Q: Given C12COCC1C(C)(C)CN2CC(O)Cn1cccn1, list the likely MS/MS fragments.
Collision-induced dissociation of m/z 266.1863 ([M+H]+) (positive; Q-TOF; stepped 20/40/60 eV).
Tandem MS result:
mz: [69.045,81.046,95.061,107.062,108.081,110.097,124.113,125.071,154.123,180.139,198.149,248.176,266.187]
rel: [0.05,0.11,0.02,0.06,0.03,0.03,0.03,1.00,0.19,0.04,0.12,0.06,1.00]
label: ["C3H5N2+","C4H5N2+","C5H7N2+","C6H7N2+","C7H10N+","C7H12N+","C8H14N+","C6H9N2O+","C9H16NO+","C11H18NO+","C11H20NO2+","C14H22N3O+","C14H24N3O2+"]
CCS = 157.0
